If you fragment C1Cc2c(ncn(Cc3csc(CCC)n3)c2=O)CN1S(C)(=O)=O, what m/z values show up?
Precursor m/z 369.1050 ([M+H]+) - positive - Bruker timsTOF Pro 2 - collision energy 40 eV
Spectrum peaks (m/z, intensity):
70.9954 18
125.0300 4 C6H7NS+
140.0539 100 C7H10NS+
142.0497 5
